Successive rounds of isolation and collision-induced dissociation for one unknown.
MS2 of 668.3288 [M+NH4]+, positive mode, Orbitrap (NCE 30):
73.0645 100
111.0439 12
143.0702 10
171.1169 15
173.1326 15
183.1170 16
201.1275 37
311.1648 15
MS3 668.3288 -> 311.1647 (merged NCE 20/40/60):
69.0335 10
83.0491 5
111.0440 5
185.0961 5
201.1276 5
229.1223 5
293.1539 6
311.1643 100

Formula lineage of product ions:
C33H50NO13+ -(C13H27NO10)-> C20H23O3+
FORMULA	C33H46O13
CLASS	Pentacarboxylic acids and derivatives
NP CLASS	Terpenoids > Diterpenoids
SMILES	CCC(C)(OC(C)=O)C(=O)OC1C(OC(C)=O)CC2C(C)(C3CC4C=COC4O3)C(C)CC(OC(C)=O)C2(COC(C)=O)C12CO2
NAME	Clerodendrin b acetate
REPORTED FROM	Volkameria inermis
